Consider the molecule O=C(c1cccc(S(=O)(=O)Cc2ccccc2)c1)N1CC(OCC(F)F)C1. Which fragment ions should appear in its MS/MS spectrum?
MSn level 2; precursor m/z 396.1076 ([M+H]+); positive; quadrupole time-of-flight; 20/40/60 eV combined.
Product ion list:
large [over 30%]: 91.0548 [C4H8FO+], 241.0915, 396.1084 [C19H20F2NO4S+] | medium [5 to 30%]: 76.0309 [C6H4+], 104.0263, 153.0010 [C7H5O2S+], 259.0425 [C14H11O3S+] | small [up to 5%]: 132.0450 [C5H7FNO2+]
